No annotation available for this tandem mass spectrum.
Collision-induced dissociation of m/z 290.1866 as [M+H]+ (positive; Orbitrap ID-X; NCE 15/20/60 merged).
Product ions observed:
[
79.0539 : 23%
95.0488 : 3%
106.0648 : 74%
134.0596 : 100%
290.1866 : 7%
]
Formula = C16H23N3O2
Smiles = CC(=O)N1CCC(CNC(=O)c2cc[nH]c2C2CC2)CC1
